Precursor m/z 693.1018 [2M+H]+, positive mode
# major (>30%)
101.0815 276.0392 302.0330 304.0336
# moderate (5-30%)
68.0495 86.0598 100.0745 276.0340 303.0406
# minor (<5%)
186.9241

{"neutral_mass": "346.0487", "formula": "C14H16Cl2N2O4", "precursor_ion": "C28H33Cl4N4O8+", "fragments": "100.0745 C5H10NO+, 86.0598 C4H8NO+, 68.0495 C4H6N+", "groups": "amide, methoxy, benzene ring, pyrrolidine, aryl chloride", "smiles": "COC1CC(C(N)=O)N(C(=O)COc2cc(Cl)ccc2Cl)C1", "name": "(2S,4S)-1-[2-(2,5-dichlorophenoxy)acetyl]-4-methoxypyrrolidine-2-carboxamide", "instrument": "Bruker timsTOF Pro 2", "collision_energy": "60 eV", "ccs": "236.2"}
